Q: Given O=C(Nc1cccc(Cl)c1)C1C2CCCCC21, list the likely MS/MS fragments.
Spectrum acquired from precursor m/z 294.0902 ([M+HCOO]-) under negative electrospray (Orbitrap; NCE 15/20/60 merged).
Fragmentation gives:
248.084 : 100% "C14H15ClNO-"
44.998 : 46%
126.011 : 23% "C6H5ClN-"
